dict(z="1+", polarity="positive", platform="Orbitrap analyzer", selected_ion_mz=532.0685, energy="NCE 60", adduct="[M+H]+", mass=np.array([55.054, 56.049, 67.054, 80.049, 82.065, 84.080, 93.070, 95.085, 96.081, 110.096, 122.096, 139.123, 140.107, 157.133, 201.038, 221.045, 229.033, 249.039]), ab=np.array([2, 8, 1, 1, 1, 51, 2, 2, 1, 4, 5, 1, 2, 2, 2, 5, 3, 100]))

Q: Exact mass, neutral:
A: 531.0631
Q: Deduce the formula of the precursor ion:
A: C21H22F3IN3O2+
Q: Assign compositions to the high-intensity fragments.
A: 249.039 C13H6F3NO+, 221.045 C12H6F3N+, 122.096 C8H12N+, 110.096 C7H12N+, 84.080 C5H10N+, 56.049 C3H6N+
Q: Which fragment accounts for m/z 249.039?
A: C13H6F3NO+
Q: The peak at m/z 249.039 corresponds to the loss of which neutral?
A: C8H16IN2O
Q: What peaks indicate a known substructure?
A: 84.080 = tetrahydropyridinium (piperidine type)
Q: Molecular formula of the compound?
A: C21H21F3IN3O2
Q: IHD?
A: 11
Q: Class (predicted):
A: Benzoic acids and derivatives
Q: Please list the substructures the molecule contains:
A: amide; alcohol; secondary amine; aniline nitrogen; benzene ring; piperidine; aryl fluoride
Q: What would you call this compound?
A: Cobimetinib
Q: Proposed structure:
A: O=C(c1ccc(F)c(F)c1Nc1ccc(I)cc1F)N1CC(O)(C2CCCCN2)C1
